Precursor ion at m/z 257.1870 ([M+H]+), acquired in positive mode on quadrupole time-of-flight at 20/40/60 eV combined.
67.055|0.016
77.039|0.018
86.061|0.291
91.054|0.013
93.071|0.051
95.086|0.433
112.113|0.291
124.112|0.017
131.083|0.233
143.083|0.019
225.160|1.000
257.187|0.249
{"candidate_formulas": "C13H24N2O3 (+4.0 ppm), C11H21FN6 (-5.7 ppm), C13H24F4 (-6.6 ppm)", "formula": "C13H24N2O3", "precursor_ion": "C13H25N2O3+", "smiles": "COC1(C)CC(NC(=O)C2CNCCO2)C1(C)C"}
